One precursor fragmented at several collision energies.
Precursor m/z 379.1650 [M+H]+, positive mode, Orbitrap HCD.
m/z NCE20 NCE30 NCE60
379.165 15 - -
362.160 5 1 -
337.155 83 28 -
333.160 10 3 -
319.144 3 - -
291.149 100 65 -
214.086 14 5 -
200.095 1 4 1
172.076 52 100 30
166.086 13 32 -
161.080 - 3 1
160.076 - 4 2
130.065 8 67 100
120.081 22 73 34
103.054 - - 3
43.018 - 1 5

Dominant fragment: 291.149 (C19H19N2O+) at low energy, 130.065 (C9H8N+) at high energy.
Which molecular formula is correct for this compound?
C22H22N2O4
Which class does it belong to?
Amino acids, peptides, and analogues
Exam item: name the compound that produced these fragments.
EiM08-13451
2D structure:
CC(=O)c1cn(CCC(=O)NC(Cc2ccccc2)C(=O)O)c2ccccc12
